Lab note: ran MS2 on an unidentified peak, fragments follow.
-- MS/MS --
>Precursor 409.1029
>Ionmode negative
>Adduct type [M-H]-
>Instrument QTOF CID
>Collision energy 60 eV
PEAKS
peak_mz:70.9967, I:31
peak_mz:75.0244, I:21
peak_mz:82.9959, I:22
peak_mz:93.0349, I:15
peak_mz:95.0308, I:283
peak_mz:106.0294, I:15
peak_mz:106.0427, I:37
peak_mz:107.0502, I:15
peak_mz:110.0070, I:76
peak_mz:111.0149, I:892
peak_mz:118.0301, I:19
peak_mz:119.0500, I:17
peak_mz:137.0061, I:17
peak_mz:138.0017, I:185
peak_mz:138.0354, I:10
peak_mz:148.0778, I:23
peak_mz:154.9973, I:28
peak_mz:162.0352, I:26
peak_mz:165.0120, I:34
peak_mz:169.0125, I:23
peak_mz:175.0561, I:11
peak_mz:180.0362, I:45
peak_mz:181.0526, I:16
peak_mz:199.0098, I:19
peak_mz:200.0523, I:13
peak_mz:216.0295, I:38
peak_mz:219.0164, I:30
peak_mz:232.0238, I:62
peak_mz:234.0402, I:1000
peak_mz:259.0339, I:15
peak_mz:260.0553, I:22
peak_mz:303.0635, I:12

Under [M-H]-, neutral M equals 409.1029 + 1.0073 = 410.1102 Da.
Taking C22H19FN2O3S from the 226 candidates at 10 ppm (+0.3 ppm error, RDBE 14).
Breaking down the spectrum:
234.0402 C12H9FNOS-, loss of C10H9NO2
232.0238 C12H7FNOS-, loss of C10H11NO2
180.0362 C8H8N2OS-, loss of C14H10FO2
138.0017 C6H4NOS-, loss of C16H14FNO2
111.0149 C5H5NS-, loss of C17H13FNO3
110.0070 C5H4NS-, loss of C17H14FNO3
95.0308 C6H4F-, loss of C16H14N2O3S
Substructure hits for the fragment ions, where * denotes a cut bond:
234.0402 *c1sc(NC(=O)c2cccc(F)c2)cc1C
232.0238 *c1sc(NC(=O)c2cccc(F)c2)cc1C
111.0149 *Nc1cc(C)c(*)s1
110.0070 *Nc1cc(C)c(*)s1
The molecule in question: 3-fluoro-N-[4-methyl-5-(2,3,4,5-tetrahydro-1,4-benzoxazepine-4-carbonyl)thiophen-2-yl]benzamide (C22H19FN2O3S), SMILES Cc1cc(NC(=O)c2cccc(F)c2)sc1C(=O)N1CCOc2ccccc2C1.
